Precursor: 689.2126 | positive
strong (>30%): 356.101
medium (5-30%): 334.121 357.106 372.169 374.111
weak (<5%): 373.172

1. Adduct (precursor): [2M+Na]+
2. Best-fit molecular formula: C19H15N3O3
3. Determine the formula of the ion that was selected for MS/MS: C38H30N6NaO6+
4. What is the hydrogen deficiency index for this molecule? 14
5. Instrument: Bruker timsTOF Pro 2
6. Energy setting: 20/40/60 eV combined
7. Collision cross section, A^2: 250.7
